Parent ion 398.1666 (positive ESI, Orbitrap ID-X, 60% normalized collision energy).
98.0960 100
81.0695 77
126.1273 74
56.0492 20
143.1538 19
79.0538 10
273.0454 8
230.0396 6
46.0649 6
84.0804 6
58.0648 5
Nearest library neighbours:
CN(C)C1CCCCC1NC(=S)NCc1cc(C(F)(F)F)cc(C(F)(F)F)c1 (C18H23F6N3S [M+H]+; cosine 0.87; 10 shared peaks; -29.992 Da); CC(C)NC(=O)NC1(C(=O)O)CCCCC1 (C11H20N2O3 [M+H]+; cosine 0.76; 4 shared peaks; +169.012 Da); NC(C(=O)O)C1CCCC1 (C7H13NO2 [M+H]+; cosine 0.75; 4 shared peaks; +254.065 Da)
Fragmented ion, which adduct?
[M+H]+
Which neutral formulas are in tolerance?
C17H21F6N3O (+1.1 ppm), C28H19N3 (+3.6 ppm), C24H25ClFNO (-3.9 ppm); 56 CHNOPSFCl formulas within 5 ppm
Give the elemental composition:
C17H21F6N3O
Formula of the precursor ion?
C17H22F6N3O+
Assigned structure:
CN(C)C1CCCCC1NC(=O)Nc1cc(C(F)(F)F)cc(C(F)(F)F)c1
